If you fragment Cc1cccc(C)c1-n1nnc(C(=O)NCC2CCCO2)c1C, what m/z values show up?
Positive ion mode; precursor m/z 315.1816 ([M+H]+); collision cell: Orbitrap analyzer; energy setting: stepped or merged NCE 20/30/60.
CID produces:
strong (>30%): 146.0963 158.0963 186.0913 315.1815
medium (5-30%): 43.0178 67.0541 85.0646 105.0697 131.0728 143.0728 145.0885 157.0884 160.1121 173.1074 203.1179 231.1241 232.1081 259.1806 287.1755 297.1711
